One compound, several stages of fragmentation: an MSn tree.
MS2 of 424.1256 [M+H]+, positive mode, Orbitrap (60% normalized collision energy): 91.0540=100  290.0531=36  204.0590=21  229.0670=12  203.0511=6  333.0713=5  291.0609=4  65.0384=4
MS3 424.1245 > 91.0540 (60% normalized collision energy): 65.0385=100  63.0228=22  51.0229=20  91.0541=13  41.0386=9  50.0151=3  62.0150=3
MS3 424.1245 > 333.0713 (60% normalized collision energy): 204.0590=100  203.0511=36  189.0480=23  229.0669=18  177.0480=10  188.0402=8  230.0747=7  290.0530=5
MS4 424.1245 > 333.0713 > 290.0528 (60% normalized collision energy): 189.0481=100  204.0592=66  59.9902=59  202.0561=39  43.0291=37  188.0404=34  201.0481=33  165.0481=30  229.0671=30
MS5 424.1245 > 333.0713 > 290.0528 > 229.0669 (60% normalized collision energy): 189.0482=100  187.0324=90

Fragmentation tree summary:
C21H22N5OS2+ -(C14H15N5OS2)-> C7H7+
C21H22N5OS2+ -(C7H7)-> C14H15N5OS2+ -(C2H3O)-> C12H12N5S2+ -(HN2S)-> C12H11N3S+
From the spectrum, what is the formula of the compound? C21H21N5OS2. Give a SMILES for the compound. CC(=O)CSc1nnc(-c2sc3nc(C)cc(C)c3c2N)n1Cc1ccccc1. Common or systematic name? 1-{[5-(3-amino-4,6-dimethylthieno[2,3-b]pyridin-2-yl)-4-benzyl-4H-1,2,4-triazol-3-yl]sulfanyl}acetone.
